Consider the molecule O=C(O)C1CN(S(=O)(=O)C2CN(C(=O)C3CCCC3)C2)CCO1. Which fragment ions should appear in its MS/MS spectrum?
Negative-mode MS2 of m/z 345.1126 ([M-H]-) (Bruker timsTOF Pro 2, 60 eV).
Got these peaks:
**S over 30%** 63.962 [O2S-], 64.970 [HO2S-], 75.986 [CH2NOS-], 105.996 [C2H4NO2S-], 112.076 [C6H10NO-], 130.050 [C5H8NO3-]
**M 5 to 30%** 79.959 [O3S-], 106.000, 130.057 [C5H10N2S-], 138.094, 152.108 [C9H14NO-]
